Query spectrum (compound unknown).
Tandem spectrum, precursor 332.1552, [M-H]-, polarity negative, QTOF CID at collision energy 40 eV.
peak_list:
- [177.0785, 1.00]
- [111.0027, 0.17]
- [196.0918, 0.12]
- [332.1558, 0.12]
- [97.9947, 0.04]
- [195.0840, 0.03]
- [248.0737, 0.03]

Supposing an [M-H]- ion, M works out to 332.1552 + 1.0073 = 333.1625 Da.
formula_candidates=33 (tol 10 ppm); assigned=C16H23N5OS; error=+0.4 ppm; rdbe=8
Key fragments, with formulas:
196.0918 C9H14N3S-, loss of C7H8N2O
111.0027 C4H3N2S-, loss of C12H19N3O
97.9947 C3H2N2S-, loss of C13H20N3O
So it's Cn1cc(CCC(=O)Nc2nc(CN3CCCCC3)cs2)cn1, which fits C16H23N5OS.
